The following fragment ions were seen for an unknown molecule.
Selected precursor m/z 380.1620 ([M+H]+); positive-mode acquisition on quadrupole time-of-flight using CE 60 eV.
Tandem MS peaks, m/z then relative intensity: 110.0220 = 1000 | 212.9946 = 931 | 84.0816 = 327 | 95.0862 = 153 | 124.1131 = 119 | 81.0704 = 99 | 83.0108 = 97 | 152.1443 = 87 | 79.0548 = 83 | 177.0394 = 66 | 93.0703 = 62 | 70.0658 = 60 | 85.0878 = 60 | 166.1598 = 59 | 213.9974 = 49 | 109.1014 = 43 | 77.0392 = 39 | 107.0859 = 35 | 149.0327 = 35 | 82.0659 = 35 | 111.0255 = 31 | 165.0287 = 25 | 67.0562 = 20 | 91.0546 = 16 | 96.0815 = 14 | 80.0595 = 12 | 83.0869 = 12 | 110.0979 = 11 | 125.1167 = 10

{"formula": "C16H24F3N3O2S", "smiles": "O=S(=O)(c1cnn(CC(F)(F)F)c1)N1CCCC(C2CCCCC2)C1"}
